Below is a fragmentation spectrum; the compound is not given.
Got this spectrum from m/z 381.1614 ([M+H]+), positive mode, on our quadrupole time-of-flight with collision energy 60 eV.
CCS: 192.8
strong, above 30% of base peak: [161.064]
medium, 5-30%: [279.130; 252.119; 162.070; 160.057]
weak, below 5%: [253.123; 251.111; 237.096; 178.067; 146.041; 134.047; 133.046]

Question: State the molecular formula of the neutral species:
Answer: C22H21FN2O3
Question: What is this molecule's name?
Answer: ethyl 2-[(7-fluoro-2-methylquinolin-4-yl)formamido]-3-phenylpropanoate
Question: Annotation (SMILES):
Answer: CCOC(=O)C(Cc1ccccc1)NC(=O)c1cc(C)nc2cc(F)ccc12
